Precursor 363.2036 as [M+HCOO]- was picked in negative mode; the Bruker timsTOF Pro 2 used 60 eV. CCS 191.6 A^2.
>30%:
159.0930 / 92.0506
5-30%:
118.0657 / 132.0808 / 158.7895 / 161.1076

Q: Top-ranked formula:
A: C17H26N4O2
Q: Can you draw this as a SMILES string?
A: C(CNC(=O)N1CCC(Nc2ccccc2)C1)NC(=O)C(C)C
